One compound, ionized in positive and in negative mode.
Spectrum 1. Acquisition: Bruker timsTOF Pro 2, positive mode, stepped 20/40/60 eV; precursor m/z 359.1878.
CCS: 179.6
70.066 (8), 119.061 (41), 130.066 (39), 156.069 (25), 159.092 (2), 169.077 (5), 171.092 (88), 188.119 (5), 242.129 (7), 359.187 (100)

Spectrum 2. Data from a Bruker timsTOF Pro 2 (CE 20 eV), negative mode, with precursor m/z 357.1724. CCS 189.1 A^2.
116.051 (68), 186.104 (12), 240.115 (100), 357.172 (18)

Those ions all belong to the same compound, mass 358.1805 from 359.1878 as [M+H]+; 358.1797 from 357.1724 as [M-H]-.
1. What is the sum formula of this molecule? C22H22N4O
2. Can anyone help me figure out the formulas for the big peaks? from the [M-H]- precursor, 240.115 C14H14N3O-, 186.104 C11H12N3-, 116.051 C8H6N-
3. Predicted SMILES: O=C(CCn1ccc2ccccc21)N1CCCC1c1nc2ccccc2[nH]1
4. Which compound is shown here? 1-[2-(1H-1,3-benzodiazol-2-yl)pyrrolidin-1-yl]-3-(1H-indol-1-yl)propan-1-one
